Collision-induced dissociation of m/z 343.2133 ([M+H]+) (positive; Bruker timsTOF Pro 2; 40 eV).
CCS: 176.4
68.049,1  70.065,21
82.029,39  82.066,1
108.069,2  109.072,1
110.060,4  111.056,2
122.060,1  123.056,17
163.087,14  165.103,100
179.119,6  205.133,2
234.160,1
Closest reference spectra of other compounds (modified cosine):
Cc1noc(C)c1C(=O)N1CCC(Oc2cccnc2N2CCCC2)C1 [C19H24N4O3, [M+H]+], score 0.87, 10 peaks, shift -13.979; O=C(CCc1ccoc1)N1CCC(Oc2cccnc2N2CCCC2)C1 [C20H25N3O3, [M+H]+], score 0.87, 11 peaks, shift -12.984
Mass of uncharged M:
342.2056
MolecularFormula:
C19H26N4O2
Groups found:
tertiary amine; pyridine; pyrrolidine
Proposed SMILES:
CCc1nocc1CN1CCC(Oc2cccnc2N2CCCC2)C1
